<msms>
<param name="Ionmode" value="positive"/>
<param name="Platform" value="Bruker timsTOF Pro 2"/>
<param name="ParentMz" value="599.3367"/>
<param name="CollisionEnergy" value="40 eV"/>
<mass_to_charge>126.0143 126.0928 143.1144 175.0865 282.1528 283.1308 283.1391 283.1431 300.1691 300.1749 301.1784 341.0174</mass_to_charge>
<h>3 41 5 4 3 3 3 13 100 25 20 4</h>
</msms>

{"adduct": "[2M+H]+", "formula": "C17H21N3O2", "precursor_ion": "C34H43N6O4+", "smiles": "N1C(=O)CCC(NC(=O)Cc2ccccc2CC#N)C1(C)C"}
